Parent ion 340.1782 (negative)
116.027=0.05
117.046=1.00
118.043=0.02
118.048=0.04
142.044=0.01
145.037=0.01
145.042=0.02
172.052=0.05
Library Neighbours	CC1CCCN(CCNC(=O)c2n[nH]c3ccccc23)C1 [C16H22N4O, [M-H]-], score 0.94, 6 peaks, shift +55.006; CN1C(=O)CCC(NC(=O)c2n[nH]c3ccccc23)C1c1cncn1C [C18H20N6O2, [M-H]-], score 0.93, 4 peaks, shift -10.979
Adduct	[M-H]-
Neutral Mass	341.1852
Candidate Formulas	C18H23N5O2 (+0.9 ppm), C13H21F2N9 (-9.7 ppm), C16H33Cl2NO2 (-9.8 ppm); 32 CHNOPSFCl formulas within 10 ppm
Formula	C18H23N5O2
Fragments	172.052 C9H6N3O-, 117.046 C7H5N2-
Smiles	CN1CCCC1C(=O)NCC1CN(C(=O)c2n[nH]c3ccccc23)C1
Name	(2S)-N-{[1-(1H-indazole-3-carbonyl)azetidin-3-yl]methyl}-1-methylpyrrolidine-2-carboxamide
Instrument	Bruker timsTOF Pro 2
Collision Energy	60 eV
Ccs	179.3
